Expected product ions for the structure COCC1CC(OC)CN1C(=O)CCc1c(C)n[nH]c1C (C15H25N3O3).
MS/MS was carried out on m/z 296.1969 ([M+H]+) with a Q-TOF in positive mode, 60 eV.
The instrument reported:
Strong (30-100%) at m/z 109.076.
Medium (5-30%) at m/z 82.066 68.050 80.050.
Weak (0-5%) at m/z 114.092 67.042 71.050.
CCS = 165.3
